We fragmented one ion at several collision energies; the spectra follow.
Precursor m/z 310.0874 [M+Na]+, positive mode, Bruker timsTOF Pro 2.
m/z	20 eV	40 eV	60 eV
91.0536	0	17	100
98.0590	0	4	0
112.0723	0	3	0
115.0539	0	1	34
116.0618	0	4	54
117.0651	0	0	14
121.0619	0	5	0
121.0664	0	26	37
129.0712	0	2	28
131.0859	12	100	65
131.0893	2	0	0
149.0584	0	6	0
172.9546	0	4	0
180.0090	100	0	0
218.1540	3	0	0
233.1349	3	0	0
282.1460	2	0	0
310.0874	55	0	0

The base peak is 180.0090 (C6H7NNaO2S+) when the collision energy is low and 91.0536 (C7H7+) when it is high.
fragments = 180.0090 C6H7NNaO2S+; 131.0859 C10H11+; 116.0618 C9H8+; 115.0539 C9H7+; 91.0536 C7H7+
formula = C16H17NO2S
smiles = O=S(=O)(NC1CCc2cc(C)ccc21)c1ccccc1
